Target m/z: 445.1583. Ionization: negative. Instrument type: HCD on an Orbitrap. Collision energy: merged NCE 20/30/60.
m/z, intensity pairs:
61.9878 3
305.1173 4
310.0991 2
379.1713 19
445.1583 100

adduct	[M+Cl]-
formula	C22H28F2O5
class	Steroids and steroid derivatives / Hydroxysteroids
smiles	CC1CC2C3CC(F)C4=CC(=O)C=CC4(C)C3(F)C(O)CC2(C)C1(O)C(=O)CO
